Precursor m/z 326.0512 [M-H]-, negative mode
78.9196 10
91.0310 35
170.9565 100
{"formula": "C13H18BrN3O2", "diagnostic_ions": "78.9196 = bromide", "smiles": "CC1(C)CC(NC(=O)Nc2ccncc2Br)CCO1", "instrument": "Bruker timsTOF Pro 2", "collision_energy": "40 eV", "ccs": "169.8"}
